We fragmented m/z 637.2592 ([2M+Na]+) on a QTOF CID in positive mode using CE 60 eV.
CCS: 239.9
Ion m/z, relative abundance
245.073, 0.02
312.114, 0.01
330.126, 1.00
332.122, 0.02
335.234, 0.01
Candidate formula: C15H21N3O2S.
